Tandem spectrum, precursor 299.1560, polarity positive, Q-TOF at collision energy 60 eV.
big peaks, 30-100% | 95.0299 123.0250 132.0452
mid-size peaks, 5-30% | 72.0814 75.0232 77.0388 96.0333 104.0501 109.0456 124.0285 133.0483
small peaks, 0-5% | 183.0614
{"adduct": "[M+H]+", "formula": "C18H19FN2O", "groups": "amide; tertiary amine; benzene ring; pyrrolidine; aryl fluoride", "smiles": "O=C(Nc1ccccc1CN1CCCC1)c1cccc(F)c1"}
